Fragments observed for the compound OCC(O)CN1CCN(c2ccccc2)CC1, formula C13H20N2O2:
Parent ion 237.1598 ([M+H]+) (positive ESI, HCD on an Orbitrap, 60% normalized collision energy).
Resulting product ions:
x=42.034; I=118; ion=C2H4N+
x=44.049; I=81; ion=C2H6N+
x=56.049; I=420; ion=C3H6N+
x=70.065; I=590; ion=C4H8N+
x=84.081; I=112; ion=C5H10N+
x=91.054; I=87; ion=C7H7+
x=95.049; I=213; ion=C6H7O+
x=100.076; I=84; ion=C5H10NO+
x=103.054; I=120; ion=C8H7+
x=104.049; I=534; ion=C7H6N+
x=106.065; I=88; ion=C7H8N+
x=118.065; I=313; ion=C8H8N+
x=118.086; I=100; ion=C5H12NO2+
x=120.081; I=1000; ion=C8H10N+
x=132.081; I=325; ion=C9H10N+
x=160.100; I=371; ion=C10H12N2+
